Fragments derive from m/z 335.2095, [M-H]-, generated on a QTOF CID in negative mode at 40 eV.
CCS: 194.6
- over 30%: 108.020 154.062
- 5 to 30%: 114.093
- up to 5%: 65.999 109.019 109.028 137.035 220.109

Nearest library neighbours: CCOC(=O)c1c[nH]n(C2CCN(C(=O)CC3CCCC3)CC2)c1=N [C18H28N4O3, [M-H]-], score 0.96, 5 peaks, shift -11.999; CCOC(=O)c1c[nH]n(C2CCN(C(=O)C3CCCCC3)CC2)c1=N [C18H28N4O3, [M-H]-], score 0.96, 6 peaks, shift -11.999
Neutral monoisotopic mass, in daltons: 336.2161
Possible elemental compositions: C17H28N4O3 (+1.9 ppm), C16H33ClN2O3 (-3.6 ppm), C11H29N8O2P (+5.0 ppm), C15H25FN8 (-5.5 ppm); 19 CHNOPSFCl formulas within 10 ppm
Which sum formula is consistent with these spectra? C17H28N4O3
Deduce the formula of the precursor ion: C17H27N4O3-
Substructures: ester, amide, piperidine, pyrazole
Write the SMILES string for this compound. C(CC(C)C)C(=O)N1CCC(n2ncc(C(=O)OCC)c2N)CC1
